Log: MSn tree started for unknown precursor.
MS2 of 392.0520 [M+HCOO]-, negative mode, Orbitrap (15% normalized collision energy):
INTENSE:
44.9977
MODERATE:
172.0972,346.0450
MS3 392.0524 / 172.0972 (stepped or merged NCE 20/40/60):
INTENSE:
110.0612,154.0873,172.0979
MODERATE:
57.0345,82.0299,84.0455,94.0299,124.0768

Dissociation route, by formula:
C15H20BrFNO5-, minus C7H6BrFO2 gives C8H14NO3-
formula: C14H19BrFNO3
smiles: CC(O)(CN1CC(O)CC1CO)c1ccc(Br)cc1F
name: (3R,5S)-1-[2-(4-bromo-2-fluorophenyl)-2-hydroxypropyl]-5-(hydroxymethyl)pyrrolidin-3-ol
